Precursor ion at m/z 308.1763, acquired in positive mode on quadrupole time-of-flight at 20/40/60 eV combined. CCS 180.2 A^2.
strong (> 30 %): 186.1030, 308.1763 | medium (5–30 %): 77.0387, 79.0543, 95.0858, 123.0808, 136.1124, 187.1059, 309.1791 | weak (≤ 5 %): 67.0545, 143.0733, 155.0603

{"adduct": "[M+H]+", "formula": "C19H21N3O", "smiles": "CN(C(=O)C1C2CCCCC21)c1ccc(-c2ccccc2)nn1", "name": "N-methyl-N-(6-phenylpyridazin-3-yl)bicyclo[4.1.0]heptane-7-carboxamide"}
